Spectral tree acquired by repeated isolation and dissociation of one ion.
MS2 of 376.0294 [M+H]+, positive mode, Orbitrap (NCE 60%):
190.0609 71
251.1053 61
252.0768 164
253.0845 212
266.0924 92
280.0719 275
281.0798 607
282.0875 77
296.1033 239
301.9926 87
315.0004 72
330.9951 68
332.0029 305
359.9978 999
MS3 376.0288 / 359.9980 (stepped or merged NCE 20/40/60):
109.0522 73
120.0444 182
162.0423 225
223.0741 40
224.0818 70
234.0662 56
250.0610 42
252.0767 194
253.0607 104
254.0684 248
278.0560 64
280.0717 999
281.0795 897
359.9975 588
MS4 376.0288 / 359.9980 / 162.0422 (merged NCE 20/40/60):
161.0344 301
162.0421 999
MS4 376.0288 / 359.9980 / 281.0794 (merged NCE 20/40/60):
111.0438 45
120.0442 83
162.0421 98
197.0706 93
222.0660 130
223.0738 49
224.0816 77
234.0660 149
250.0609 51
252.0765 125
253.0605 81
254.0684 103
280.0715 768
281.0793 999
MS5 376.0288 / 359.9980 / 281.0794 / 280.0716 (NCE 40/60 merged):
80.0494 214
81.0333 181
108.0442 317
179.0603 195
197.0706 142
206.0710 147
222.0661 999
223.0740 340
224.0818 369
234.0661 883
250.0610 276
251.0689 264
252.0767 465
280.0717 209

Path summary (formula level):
C16H15BrN3O3+, minus CH4 gives C15H11BrN3O3+, minus Br gives C15H11N3O3+, minus H gives C15H10N3O3+
- Which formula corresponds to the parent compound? C16H14BrN3O3
- Which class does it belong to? Diazanaphthalenes / Benzodiazines
- Substance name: WHI-P154
- Proposed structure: COc1cc2ncnc(Nc3ccc(O)c(Br)c3)c2cc1OC
